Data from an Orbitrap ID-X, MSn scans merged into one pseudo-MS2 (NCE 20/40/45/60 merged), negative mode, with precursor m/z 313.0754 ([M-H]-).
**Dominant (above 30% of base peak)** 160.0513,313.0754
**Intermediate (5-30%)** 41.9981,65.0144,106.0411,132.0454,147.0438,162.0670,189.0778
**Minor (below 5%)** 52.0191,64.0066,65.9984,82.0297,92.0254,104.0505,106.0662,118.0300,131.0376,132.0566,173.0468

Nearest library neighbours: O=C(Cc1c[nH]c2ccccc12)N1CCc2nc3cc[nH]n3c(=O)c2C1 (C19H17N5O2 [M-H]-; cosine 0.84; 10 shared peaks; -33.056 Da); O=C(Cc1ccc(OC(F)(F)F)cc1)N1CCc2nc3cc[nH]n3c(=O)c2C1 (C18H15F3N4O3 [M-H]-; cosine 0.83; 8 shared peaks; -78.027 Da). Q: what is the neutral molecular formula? C15H14N4O2S. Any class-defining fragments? 41.9981 = cyanate. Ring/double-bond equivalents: 11. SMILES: O=C(Cc1cccs1)N1CCc2nc3cc[nH]n3c(=O)c2C1.
